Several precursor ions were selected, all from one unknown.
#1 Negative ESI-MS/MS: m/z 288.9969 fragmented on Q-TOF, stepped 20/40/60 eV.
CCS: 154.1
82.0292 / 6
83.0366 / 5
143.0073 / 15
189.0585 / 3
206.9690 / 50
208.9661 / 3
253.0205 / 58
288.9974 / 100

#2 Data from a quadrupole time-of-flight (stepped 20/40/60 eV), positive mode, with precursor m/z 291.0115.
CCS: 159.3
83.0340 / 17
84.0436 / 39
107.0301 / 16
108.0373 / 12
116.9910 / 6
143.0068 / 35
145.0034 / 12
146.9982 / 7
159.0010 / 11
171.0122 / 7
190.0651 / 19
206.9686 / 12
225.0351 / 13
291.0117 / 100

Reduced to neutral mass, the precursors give 290.0042 from 288.9969 as [M-H]-; 290.0042 from 291.0115 as [M+H]+.
FORMULA	C9H8ClFN4O2S
FRAGMENTS	from the [M-H]- precursor, 253.0205 C9H6FN4O2S-, 206.9690 C7H5ClFO2S-, 143.0073 C7H5ClF-, 83.0366 C2H3N4-
SMILES	Cc1cc(S(=O)(=O)Nc2nnc[nH]2)c(Cl)cc1F
